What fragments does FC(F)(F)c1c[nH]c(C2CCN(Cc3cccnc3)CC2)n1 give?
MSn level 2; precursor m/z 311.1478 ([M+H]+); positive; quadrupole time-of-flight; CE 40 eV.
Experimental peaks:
MZ	I	Ion
218.090	14	C9H11F3N3+
198.084	8	C9H10F2N3+
137.033	11	C4H4F3N2+
94.066	100	C6H8N+
93.057	15
92.050	23	C6H6N+
82.066	29	C5H8N+
80.049	2	C5H6N+
CCS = 165.1
